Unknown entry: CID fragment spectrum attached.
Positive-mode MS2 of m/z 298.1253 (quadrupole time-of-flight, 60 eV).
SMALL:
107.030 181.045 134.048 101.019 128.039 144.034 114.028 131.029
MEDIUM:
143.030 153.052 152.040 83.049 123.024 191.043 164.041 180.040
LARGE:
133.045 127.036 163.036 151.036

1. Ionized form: [M+H]+
2. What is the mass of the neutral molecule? 297.1176
3. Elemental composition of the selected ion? C15H18F2NO3+
4. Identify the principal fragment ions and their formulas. 163.036 C10H5F2+; 133.045 C9H6F+; 127.036 C7H5F2+
5. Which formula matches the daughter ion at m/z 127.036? C7H5F2+
6. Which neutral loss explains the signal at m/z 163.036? C5H13NO3
7. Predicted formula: C15H17F2NO3
8. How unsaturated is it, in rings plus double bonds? 7
9. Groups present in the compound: amide; alcohol; benzene ring; aryl fluoride
10. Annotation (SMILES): O=C(NCC1(O)CCOC1)C1CC1c1ccc(F)c(F)c1
